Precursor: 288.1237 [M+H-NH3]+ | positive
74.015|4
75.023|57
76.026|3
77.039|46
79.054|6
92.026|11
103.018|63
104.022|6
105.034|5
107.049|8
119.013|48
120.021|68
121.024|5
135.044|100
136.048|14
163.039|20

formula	C16H20N2O4
precursor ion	C16H18NO4+
fragments	163.039 C9H7O3+, 135.044 C8H7O2+, 120.021 C7H4O2+, 119.013 C7H3O2+, 103.018 C7H3O+, 92.026 C6H4O+, 77.039 C6H5+, 75.023 C6H3+
rdbe	8
smiles	COC(=O)c1cccc(C(=O)N2CCCCC2CC(N)=O)c1
instrument	Bruker timsTOF Pro 2
collision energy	60 eV
ccs	166.4
